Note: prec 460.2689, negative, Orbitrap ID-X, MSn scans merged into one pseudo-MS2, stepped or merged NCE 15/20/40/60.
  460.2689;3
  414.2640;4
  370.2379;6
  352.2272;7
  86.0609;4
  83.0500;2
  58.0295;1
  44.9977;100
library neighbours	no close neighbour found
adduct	[M+HCOO]-
candidate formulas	C16H36F3N7S (+0.5 ppm), C26H38FNS (-0.5 ppm), C25H37NO4 (-3.8 ppm), C18H37ClF3N5 (+4.2 ppm); 19 CHNOPSFCl formulas within 5 ppm
formula	C25H37NO4
fragments	414.2640 C25H36NO4-, 370.2379 C23H32NO3-, 352.2272 C23H30NO2-, 86.0609 C4H8NO-
name	Bimatoprost
smiles	CCNC(=O)CCCC=CCC1C(O)CC(O)C1C=CC(O)CCc1ccccc1
